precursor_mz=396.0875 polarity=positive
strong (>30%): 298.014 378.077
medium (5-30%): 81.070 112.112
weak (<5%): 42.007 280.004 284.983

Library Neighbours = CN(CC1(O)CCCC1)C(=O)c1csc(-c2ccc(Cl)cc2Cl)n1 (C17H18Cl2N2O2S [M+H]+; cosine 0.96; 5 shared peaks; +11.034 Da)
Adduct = [M+H]+
Candidate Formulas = C25H17NS2 (0.0 ppm), C18H19Cl2N3O3 (-0.3 ppm), C15H18N5O4PS (-3.8 ppm); 84 CHNOPSFCl formulas within 5 ppm
Formula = C18H19Cl2N3O3
Rdbe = 10
Smiles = CN(CC1(O)CCCC1)C(=O)c1ccc(Oc2cccc(Cl)c2Cl)nn1
Instrument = Orbitrap ID-X
Collision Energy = 20% (normalized)
